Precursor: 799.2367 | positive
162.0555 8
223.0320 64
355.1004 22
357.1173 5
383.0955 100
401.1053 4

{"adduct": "[2M+H]+", "formula": "C19H15F2N5O3", "name": "6-{4-[5-(difluoromethyl)-1,2,4-oxadiazol-3-yl]benzamido}-2,3-dihydro-1H-indole-1-carboxamide", "smiles": "NC(=O)N1CCc2ccc(NC(=O)c3ccc(-c4noc(C(F)F)n4)cc3)cc21", "instrument": "Bruker timsTOF Pro 2", "collision_energy": "60 eV", "ccs": "284.6"}
